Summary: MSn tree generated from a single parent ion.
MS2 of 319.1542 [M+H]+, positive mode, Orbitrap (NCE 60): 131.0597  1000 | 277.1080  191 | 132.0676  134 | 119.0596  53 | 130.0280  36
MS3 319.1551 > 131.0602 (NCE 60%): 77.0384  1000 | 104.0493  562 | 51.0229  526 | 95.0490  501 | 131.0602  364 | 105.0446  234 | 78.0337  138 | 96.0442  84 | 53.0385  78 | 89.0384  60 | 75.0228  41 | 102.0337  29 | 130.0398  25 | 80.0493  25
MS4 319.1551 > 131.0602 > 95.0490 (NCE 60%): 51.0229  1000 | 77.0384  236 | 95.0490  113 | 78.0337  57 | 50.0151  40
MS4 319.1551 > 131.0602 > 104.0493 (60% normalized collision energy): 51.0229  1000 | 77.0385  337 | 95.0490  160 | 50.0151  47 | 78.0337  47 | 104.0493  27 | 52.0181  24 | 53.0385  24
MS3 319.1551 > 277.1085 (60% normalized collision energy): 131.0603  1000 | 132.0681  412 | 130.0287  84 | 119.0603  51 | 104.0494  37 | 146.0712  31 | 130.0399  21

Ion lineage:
C19H19N4O+ -(C11H12N2O)-> C8H7N2+ -(CHN)-> C7H6N+
C19H19N4O+ -(C3H6)-> C16H13N4O+
Question: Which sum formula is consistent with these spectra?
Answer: C19H18N4O
Question: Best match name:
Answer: 4-CYANO-N-{[1-(PROPAN-2-YL)-1H-1,3-BENZODIAZOL-5-YL]METHYL}BENZAMIDE
Question: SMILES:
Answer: CC(C)n1cnc2cc(CNC(=O)c3ccc(C#N)cc3)ccc21
